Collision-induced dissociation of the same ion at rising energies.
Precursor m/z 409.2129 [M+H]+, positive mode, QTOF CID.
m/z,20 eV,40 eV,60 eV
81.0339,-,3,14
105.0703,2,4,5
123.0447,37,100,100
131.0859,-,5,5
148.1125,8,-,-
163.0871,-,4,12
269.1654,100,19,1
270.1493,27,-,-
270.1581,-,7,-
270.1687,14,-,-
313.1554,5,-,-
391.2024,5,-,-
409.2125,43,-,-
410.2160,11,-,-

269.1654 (C17H21N2O+) dominates at low energy and 123.0447 (C7H7O2+) at high energy.
FRAGMENTS	270.1493 C17H20NO2+; 269.1654 C17H21N2O+; 163.0871 C9H11N2O+; 123.0447 C7H7O2+; 81.0339 C5H5O+
FORMULA	C24H28N2O4
SMILES	Cc1cc(C(=O)NCC(NC(=O)c2cc(C)oc2C)C(C)c2ccccc2)c(C)o1
